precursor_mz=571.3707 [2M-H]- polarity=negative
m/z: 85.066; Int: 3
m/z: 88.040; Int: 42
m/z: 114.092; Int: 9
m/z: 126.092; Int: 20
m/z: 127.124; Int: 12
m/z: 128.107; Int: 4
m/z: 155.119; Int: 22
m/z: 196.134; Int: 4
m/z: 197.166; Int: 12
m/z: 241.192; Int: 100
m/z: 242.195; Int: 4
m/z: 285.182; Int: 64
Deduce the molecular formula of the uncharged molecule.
C14H26N2O4
Groups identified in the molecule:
carboxylic acid; amide; tertiary amine; morpholine
Compound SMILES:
C(=O)(O)CN(C)C(=O)C(C(C)C)N1CC(C)OC(C)C1
MS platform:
Bruker timsTOF Pro 2
Energy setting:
60 eV
CCS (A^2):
242.5
